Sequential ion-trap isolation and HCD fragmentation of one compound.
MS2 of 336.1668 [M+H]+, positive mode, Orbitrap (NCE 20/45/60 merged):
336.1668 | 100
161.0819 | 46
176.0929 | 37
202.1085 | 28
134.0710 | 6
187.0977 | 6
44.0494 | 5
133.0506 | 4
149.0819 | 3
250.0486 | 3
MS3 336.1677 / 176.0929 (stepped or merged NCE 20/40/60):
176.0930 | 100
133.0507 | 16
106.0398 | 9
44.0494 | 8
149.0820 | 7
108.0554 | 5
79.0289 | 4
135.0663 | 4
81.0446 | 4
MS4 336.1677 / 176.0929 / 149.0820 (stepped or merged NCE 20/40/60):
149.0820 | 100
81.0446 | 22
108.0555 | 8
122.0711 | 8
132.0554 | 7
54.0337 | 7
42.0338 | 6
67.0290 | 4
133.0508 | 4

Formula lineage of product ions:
C16H18N9+, minus C8H8N4 gives C8H10N5+, minus CHN gives C7H9N4+
Give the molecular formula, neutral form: C16H17N9. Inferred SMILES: C1CN(c2ncnc3c2ncn3C)CCN1c1ncnc2cc[nH]c12.
